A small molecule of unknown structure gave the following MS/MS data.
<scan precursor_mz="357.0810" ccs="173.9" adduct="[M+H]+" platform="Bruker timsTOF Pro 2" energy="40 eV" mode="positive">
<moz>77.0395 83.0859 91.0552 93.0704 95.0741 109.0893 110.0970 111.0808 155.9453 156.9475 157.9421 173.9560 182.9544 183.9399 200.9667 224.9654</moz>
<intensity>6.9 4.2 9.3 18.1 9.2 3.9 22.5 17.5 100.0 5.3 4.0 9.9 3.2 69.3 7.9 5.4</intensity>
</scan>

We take [M+H]+, so the intact neutral weighs 357.0810 - 1.0073 = 356.0737 Da.
Elemental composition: C15H21BrN2O3, +0.5 ppm, RDBE 6.
Can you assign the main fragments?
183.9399 C6H3BrNO+, loss of C9H19NO2
155.9453 C5H3BrN+, loss of C10H19NO3
111.0808 C7H11O+, loss of C8H11BrN2O2
110.0970 C7H12N+, loss of C8H10BrNO3
95.0741 C6H9N+, loss of C9H13BrNO3
93.0704 C7H9+, loss of C8H13BrN2O3
91.0552 C7H7+, loss of C8H15BrN2O3
Fragment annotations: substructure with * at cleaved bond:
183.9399 *C(=O)c1ccc(Br)cn1
155.9453 *c1ccc(Br)cn1
111.0808 *C1CC(*)(CO)C1(C)C
Output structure CCOC1CC(CO)(NC(=O)c2ccc(Br)cn2)C1(C)C, formula C15H21BrN2O3.
